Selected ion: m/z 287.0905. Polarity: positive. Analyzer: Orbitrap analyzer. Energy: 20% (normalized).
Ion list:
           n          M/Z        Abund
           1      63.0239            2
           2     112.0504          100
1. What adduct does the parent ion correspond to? [M+H]+
2. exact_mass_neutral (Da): 286.0826
3. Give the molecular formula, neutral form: C9H11FN6O4
4. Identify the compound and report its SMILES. [N-]=[N+]=NC1(CO)OC(n2ccc(N)nc2=O)C(F)C1O
5. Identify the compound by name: Azvudine
